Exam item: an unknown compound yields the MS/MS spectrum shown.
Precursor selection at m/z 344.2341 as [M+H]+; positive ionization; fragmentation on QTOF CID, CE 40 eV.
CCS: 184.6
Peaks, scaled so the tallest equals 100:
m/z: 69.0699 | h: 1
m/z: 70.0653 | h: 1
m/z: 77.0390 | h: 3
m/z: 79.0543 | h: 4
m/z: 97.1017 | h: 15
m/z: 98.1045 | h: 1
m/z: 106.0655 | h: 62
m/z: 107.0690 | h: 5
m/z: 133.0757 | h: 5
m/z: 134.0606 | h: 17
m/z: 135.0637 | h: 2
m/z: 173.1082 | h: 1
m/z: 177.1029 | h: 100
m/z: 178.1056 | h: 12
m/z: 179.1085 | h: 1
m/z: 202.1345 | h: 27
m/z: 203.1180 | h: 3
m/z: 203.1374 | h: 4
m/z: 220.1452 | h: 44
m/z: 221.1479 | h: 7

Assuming [M+H]+, subtracting the adduct gives 344.2341 - 1.0073 = 343.2268 Da for the neutral.
10 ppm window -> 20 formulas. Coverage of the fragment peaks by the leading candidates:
C20H29N3O2 +2.5 ppm, 90%
C10H27F2N9O2 +3.6 ppm, 37%
C15H30ClN7 +5.0 ppm, 78%
C13H26FN9O +7.0 ppm, 80%
Formula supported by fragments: C20H29N3O2, +2.5 ppm, RDBE 8.
Which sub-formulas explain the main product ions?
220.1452 C12H18N3O+, loss of C8H12O
202.1345 C12H16N3+, loss of C8H14O2
177.1029 C10H13N2O+, loss of C10H17NO
134.0606 C8H8NO+, loss of C12H22N2O
106.0655 C7H8N+, loss of C13H22N2O2
In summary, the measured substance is Cc1ccc(C(=O)N2CCN(C(=O)CC3CCCCC3)CC2)nc1C, of composition C20H29N3O2.
